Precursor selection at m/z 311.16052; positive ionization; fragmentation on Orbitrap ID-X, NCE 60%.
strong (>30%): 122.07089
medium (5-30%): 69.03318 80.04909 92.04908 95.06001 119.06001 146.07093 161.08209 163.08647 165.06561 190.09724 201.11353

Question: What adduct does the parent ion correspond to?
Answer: [M+H]+
Question: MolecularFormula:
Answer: C16H18N6O
Question: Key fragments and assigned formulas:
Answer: 201.11353 C11H13N4+; 190.09724 C10H12N3O+; 161.08209 C8H9N4+; 146.07093 C8H8N3+; 122.07089 C6H8N3+; 119.06001 C7H7N2+; 95.06001 C5H7N2+; 80.04909 C5H6N+
Question: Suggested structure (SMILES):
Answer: O=C(c1cc2c(nn1)CCC2)N1CCN(c2ncccn2)CC1
